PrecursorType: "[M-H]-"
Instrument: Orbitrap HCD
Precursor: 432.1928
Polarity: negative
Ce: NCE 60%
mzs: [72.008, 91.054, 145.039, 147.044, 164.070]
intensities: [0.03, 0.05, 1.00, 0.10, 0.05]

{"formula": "C25H27N3O4", "precursor_ion": "C25H26N3O4-", "smiles": "O=C(NC(Cc1ccccc1)C(=O)O)C1CCC(Cn2cnc3ccccc3c2=O)CC1"}
